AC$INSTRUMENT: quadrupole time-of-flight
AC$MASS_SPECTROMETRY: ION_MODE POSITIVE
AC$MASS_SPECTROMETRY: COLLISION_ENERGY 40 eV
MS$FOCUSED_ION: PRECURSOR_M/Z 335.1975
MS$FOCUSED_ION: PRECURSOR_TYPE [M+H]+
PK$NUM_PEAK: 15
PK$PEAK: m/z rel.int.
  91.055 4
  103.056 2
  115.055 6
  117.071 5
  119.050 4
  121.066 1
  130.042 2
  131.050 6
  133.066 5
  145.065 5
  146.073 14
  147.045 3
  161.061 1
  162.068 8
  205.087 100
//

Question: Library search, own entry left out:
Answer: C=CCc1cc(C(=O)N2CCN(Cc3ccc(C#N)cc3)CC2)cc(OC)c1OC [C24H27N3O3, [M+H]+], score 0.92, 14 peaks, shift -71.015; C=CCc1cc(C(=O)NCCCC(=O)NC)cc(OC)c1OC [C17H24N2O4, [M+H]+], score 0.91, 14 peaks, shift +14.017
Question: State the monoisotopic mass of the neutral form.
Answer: 334.1893
Question: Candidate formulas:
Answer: C18H26N2O4 (+2.9 ppm), C18H26F4O (-5.3 ppm), C18H27ClN4 (-6.6 ppm), C19H27FN2S (+7.0 ppm); 28 CHNOPSFCl formulas within 10 ppm
Question: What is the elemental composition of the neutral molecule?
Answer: C18H26N2O4
Question: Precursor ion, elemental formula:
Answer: C18H27N2O4+
Question: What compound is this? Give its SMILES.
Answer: C=CCc1cc(C(=O)N2CCN(CCO)CC2)cc(OC)c1OC
